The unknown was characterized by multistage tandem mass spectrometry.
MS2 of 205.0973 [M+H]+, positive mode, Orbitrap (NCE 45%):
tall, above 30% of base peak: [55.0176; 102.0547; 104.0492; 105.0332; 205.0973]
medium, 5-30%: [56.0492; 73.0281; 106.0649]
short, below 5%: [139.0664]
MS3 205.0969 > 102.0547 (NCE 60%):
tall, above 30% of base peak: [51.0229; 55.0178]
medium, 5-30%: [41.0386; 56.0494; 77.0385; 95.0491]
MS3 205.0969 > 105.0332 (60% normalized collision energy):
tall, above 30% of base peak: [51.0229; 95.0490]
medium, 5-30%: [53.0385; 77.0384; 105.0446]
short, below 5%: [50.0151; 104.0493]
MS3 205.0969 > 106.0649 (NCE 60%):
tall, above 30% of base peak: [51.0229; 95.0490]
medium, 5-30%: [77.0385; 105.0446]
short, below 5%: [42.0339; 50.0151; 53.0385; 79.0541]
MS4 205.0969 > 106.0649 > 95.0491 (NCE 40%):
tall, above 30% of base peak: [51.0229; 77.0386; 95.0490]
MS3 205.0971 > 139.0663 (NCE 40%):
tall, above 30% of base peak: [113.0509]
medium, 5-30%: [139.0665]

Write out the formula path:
C11H13N2O2+ -(C7H5N)-> C4H8NO2+
C11H13N2O2+ -(C4H5NO2)-> C7H8N+
1. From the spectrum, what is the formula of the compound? C11H12N2O2
2. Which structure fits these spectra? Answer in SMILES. O=C(O)C1CN=C(c2ccccc2)NC1
